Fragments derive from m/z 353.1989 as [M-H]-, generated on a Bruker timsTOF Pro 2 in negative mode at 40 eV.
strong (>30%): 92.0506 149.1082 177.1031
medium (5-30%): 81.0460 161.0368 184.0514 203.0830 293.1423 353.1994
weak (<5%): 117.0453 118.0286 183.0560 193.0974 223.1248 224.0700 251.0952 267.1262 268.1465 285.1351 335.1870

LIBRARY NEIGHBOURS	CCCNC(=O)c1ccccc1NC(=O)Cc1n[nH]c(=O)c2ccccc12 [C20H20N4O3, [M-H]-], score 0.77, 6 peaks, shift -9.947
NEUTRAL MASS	354.2056
FORMULA	C20H26N4O2
PRECURSOR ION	C20H25N4O2-
FRAGMENTS	177.1031 C10H13N2O-; 149.1082 C9H13N2-; 92.0506 C6H6N-
SMILES	CC(C)NC(=O)c1ccccc1NC(=O)c1cnn(C2CCCC2)c1C
